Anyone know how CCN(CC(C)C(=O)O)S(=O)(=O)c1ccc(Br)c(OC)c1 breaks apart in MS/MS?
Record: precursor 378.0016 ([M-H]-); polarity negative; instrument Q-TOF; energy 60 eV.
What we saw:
Mass | 78.920 | 92.028 | 186.940 | 234.907
relative abundance | 100 | 2 | 33 | 6
CCS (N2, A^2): 172.9
